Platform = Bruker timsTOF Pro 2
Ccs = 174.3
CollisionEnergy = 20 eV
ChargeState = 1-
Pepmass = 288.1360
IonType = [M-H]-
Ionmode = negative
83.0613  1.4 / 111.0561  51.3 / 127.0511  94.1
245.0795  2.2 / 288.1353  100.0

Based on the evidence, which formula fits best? C15H19N3O3. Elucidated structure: CC(C)Oc1ccc(-c2nonc2NC(=O)C(C)C)cc1.
